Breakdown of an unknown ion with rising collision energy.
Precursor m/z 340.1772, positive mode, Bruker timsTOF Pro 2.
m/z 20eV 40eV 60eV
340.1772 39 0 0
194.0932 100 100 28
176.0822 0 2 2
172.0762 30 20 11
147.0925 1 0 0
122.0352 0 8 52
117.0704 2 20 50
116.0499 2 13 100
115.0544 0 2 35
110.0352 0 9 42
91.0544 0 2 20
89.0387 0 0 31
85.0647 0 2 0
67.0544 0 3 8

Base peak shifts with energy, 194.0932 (C9H12N3O2+) first, then 116.0499 (C8H6N+) at the top of the ramp.
In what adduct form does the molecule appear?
[M+H]+
What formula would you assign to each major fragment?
194.0932 C9H12N3O2+, 122.0352 C5H4N3O+, 116.0499 C8H6N+, 110.0352 C4H4N3O+, 91.0544 C7H7+, 89.0387 C7H5+
Anyone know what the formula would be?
C18H21N5O2
Proposed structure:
CN(Cc1ccc(C#N)cc1)C(=O)Nc1ccnn1CC1CCOC1
